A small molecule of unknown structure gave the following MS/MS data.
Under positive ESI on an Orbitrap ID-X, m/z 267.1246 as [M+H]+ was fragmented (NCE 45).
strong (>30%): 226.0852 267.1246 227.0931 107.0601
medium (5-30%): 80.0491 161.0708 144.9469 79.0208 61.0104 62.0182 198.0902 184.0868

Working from [M+H]+: M = 267.1246 - 1.0073 = 266.1173 Da.
The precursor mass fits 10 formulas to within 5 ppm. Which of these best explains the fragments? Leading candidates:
C7H16ClFN8 +1.0 ppm, 57%
C15H14N4O +2.1 ppm, 81%
C7H18N6O3S +4.6 ppm, 79%
Annotation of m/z 161.0708 as C9H9N2O+ requires C15H14N4O; C7H18N6O3S cannot supply it.
Fragment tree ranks C15H14N4O first (+2.1 ppm, RDBE 11).
Top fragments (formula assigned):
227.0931 C12H11N4O+, loss of C3H4
226.0852 C12H10N4O+, loss of C3H5
184.0868 C11H10N3+, loss of C4H5NO
161.0708 C9H9N2O+, loss of C6H6N2
107.0601 C6H7N2+, loss of C9H8N2O
80.0491 C5H6N+, loss of C10H9N3O
Substructure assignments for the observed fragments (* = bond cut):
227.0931 *N1c2ncccc2C(=O)Nc2c(C)ccnc21
226.0852 *N1c2ncccc2C(=O)Nc2c(C)ccnc21
161.0708 *C(=O)c1cccnc1N(*)C1CC1
107.0601 *Nc1c(C)ccnc1*
Best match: 2-cyclopropyl-7-methyl-2,4,9,15-tetrazatricyclo[9.4.0.03,8]pentadeca-1(15),3(8),4,6,9,11,13-heptaen-10-ol (C15H14N4O), SMILES Cc1ccnc2c1NC(=O)c1cccnc1N2C1CC1
Pathway, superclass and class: Alkaloids; Nicotinic acid alkaloids; Pyridine alkaloids
